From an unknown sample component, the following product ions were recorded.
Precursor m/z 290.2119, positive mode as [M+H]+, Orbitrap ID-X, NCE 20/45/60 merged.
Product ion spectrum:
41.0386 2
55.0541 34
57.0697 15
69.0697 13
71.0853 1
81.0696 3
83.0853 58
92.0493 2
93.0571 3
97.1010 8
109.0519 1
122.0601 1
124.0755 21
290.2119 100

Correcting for [M+H]+, the parent compound comes out at 290.2119 - 1.0073 = 289.2046 Da.
Only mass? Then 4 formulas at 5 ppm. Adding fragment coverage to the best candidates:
C11H27N7S -0.8 ppm, 85%
C18H27NO2 +1.5 ppm, 100%
C15H28FNO3 -2.4 ppm, 83%
C13H28ClN5 +4.5 ppm, 84%
Second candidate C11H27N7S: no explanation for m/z 124.0755. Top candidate C18H27NO2: C7H10NO+.
Top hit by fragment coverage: C18H27NO2 [+1.5 ppm, RDBE 6]
With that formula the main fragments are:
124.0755 C7H10NO+, loss of C11H18O
83.0853 C6H11+, loss of C12H17NO2
69.0697 C5H9+, loss of C13H19NO2
57.0697 C4H9+, loss of C14H19NO2; butyl cation
55.0541 C4H7+, loss of C14H21NO2
Pretty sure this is COc1ccc(NC(=O)C2CC(C)CCC2C(C)C)cc1 - formula checks out as C18H27NO2.
